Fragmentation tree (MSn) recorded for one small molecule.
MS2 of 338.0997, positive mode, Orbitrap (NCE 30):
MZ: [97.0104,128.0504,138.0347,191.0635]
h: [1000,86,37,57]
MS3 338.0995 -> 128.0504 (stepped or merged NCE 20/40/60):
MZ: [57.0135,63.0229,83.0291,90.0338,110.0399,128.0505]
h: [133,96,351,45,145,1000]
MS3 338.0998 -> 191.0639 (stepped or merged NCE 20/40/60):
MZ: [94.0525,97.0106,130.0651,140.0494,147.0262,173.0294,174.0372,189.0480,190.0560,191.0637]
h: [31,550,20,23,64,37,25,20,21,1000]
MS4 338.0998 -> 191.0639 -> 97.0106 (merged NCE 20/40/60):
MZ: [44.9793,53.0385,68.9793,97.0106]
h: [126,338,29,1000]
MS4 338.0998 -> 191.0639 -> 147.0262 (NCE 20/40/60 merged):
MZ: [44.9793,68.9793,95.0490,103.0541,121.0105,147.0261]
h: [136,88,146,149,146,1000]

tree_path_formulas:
C15H20N3O2S2+ -(C6H14N2O2S2)-> C9H6N+
C15H20N3O2S2+ -(C5H9NO2S)-> C10H11N2S+ -(C5H6N2)-> C5H5S+
C15H20N3O2S2+ -(C5H9NO2S)-> C10H11N2S+ -(CH4N2)-> C9H7S+
Adduct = [M+H]+
Formula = C15H19N3O2S2
Smiles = CS(=O)(=O)c1ccc(N2CCN(Cc3cccs3)CC2)nc1
